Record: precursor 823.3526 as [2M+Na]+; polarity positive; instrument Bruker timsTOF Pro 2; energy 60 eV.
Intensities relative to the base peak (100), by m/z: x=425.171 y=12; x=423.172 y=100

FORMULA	C22H28N2O3S
RDBE	10
